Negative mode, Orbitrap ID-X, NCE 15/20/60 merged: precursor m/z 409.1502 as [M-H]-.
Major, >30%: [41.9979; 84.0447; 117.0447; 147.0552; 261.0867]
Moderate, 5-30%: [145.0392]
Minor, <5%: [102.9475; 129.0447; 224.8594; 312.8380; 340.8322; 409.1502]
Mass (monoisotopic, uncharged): 410.1590
Which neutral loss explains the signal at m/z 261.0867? C8H8N2O
Neutral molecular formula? C21H22N4O5
Ring/double-bond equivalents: 13
In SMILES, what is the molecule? O=C(CCCNC(=O)N1CC(=O)Nc2ccccc21)NCc1ccc2c(c1)OCO2
